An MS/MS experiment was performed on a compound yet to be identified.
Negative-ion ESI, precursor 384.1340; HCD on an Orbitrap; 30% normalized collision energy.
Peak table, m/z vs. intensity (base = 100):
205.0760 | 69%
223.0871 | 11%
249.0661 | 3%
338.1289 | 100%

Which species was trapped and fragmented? [M+HCOO]-. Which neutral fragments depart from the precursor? CH2O2 (formic acid from the adduct) to 338.1289. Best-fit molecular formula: C22H17N3O. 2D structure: Cc1cccc(NC(=O)c2cc(-c3ccncc3)nc3ccccc23)c1.
